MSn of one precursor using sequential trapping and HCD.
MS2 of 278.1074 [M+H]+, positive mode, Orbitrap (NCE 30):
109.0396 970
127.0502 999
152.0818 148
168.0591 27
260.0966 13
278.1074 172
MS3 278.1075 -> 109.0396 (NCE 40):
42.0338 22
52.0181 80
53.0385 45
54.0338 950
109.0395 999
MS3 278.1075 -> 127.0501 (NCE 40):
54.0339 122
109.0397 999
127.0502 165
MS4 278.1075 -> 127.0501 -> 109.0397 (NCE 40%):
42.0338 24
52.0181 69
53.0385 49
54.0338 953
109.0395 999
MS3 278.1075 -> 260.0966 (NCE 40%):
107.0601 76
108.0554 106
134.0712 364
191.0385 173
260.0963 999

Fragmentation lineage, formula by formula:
C12H16N5OS+ -(C7H11N3S)-> C5H5N2O+
C12H16N5OS+ -(H2O)-> C12H14N5S+
Neutral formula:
C12H15N5OS
Candidate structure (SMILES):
Cn1ccc(C(=O)N2CCN(c3nccs3)CC2)n1
